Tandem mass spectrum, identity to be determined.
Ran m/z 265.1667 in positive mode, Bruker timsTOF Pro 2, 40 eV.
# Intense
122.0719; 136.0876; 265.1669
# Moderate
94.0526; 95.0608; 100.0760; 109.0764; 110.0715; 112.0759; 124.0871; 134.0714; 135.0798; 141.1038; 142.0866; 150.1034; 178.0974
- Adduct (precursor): [M+H]+
- Molecular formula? C13H20N4O2
- Moieties: alcohol; tertiary amine; aniline nitrogen; piperazine; morpholine; pyrimidine
- Proper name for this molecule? [8-(6-methylpyrimidin-4-yl)-octahydropyrazino[2,1-c][1,4]oxazin-9a-yl]methanol
- Structure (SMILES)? Cc1cc(N2CCN3CCOCC3(CO)C2)ncn1
